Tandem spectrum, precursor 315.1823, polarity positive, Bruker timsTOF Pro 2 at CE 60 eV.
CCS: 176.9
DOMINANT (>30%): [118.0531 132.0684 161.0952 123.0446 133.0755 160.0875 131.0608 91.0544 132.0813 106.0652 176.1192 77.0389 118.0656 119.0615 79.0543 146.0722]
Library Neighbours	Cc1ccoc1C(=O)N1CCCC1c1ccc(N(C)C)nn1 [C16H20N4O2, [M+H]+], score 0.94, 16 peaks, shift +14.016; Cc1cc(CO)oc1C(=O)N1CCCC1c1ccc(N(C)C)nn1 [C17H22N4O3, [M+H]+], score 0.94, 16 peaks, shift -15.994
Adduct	[M+H]+
Candidate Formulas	C12H25F3N4S (-0.6 ppm), C14H23FN4O3 (-1.3 ppm), C9H24ClFN8O (+1.5 ppm), C17H22N4O2 (+2.4 ppm), C15H27N2O3P (-2.9 ppm); 28 CHNOPSFCl formulas within 10 ppm
Formula	C17H22N4O2
Fragments	132.0684 C8H8N2+, 123.0446 C7H7O2+, 118.0531 C7H6N2+
Rdbe	9
Smiles	Cc1cc(C)c(C(=O)N2CCCC2c2ccc(N(C)C)nn2)o1
